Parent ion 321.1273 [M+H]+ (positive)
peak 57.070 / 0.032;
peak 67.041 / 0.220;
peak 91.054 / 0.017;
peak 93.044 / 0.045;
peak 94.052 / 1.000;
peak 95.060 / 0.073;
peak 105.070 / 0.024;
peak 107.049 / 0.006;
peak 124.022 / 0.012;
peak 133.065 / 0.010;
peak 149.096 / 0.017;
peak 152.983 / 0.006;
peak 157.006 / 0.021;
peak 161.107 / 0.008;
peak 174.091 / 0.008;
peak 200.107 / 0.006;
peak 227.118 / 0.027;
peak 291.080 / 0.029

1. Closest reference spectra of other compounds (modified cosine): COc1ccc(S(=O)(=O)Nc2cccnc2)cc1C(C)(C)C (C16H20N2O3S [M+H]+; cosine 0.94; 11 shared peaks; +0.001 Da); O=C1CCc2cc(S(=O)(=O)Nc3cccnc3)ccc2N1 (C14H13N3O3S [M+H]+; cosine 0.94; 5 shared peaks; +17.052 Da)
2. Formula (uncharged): C16H20N2O3S
3. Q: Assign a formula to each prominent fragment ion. 95.060 C5H7N2+; 94.052 C5H6N2+; 93.044 C5H5N2+
4. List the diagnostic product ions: 57.070 = butyl cation
5. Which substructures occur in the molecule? methoxy, sulfonamide, benzene ring, pyridine
6. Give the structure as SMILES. COc1ccc(C(C)(C)C)cc1S(=O)(=O)Nc1cccnc1
7. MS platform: Orbitrap ID-X
8. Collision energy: NCE 60
